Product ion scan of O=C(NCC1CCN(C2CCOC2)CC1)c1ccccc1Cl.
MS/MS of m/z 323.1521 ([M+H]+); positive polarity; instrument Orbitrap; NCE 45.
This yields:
strong (>30%): 168.1381 138.9943 98.0962
medium (5-30%): 323.1519 295.1211 236.0837 140.1068 71.0489
